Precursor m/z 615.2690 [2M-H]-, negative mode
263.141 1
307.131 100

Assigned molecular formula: C15H20N2O5
What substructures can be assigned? carboxylic acid; amide; pyridine
Putative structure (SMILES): CCOC1CC(NC(=O)c2cc[nH]c(=O)c2)(C(=O)O)C1(C)C
Instrument: Bruker timsTOF Pro 2
Energy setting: 20 eV
Collision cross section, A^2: 245.8
